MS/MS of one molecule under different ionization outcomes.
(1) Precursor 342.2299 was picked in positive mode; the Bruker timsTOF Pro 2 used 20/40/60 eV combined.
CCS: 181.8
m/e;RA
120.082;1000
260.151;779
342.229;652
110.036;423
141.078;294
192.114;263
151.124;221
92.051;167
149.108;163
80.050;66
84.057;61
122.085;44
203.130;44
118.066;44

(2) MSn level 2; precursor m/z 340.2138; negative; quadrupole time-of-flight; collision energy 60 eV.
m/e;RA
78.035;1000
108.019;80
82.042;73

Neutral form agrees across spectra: 341.2226 from 342.2299 as [M+H]+, 341.2211 from 340.2138 as [M-H]-.
Molecular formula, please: C19H27N5O
Major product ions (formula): from the [M+H]+ precursor, 260.151 C13H18N5O+; 192.114 C10H14N3O+; 141.078 C5H9N4O+; 120.082 C8H10N+; 110.036 C4H4N3O+
Top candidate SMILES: CCC(c1ccncc1)N(C)C(=O)Nc1ccnn1C1CCCCC1
Identified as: 3-(1-cyclohexyl-1H-pyrazol-5-yl)-1-methyl-1-[1-(pyridin-4-yl)propyl]urea
